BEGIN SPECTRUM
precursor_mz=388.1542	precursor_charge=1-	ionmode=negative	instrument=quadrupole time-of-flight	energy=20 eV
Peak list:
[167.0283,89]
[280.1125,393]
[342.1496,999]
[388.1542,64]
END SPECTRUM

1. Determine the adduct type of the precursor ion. [M+HCOO]-
2. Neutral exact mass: 343.1566
3. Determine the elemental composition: C15H25N3O4S
4. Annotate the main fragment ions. 342.1496 C15H24N3O4S-; 280.1125 C13H18N3O2S-; 167.0283 C7H7N2OS-
5. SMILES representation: Cc1csc(C(C)NC(=O)NCC2(OCCO)CCOCC2)n1
6. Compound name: 1-{[4-(2-hydroxyethoxy)oxan-4-yl]methyl}-3-[1-(4-methyl-1,3-thiazol-2-yl)ethyl]urea
